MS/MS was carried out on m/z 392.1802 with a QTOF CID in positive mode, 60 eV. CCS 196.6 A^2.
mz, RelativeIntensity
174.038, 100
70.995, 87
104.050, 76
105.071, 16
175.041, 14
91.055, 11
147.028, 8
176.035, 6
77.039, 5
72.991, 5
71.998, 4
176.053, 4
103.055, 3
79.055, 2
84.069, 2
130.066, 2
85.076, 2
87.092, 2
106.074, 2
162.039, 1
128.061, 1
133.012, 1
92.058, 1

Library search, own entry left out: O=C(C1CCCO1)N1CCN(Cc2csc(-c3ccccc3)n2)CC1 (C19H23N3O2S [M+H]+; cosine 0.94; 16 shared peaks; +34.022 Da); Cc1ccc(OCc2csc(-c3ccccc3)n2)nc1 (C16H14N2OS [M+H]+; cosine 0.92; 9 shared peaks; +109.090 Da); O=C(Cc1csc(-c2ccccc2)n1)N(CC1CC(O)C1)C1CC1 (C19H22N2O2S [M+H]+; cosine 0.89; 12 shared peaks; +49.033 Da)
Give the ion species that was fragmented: [M+H]+
Q: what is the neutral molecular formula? C23H25N3OS
Which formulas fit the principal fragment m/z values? 176.053 C10H10NS+; 174.038 C10H8NS+; 105.071 C8H9+; 91.055 C7H7+; 77.039 C6H5+
From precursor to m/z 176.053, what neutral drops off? C13H16N2O
Enter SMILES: C(=O)(CCc1ccccc1)N1CCN(Cc2csc(-c3ccccc3)n2)CC1
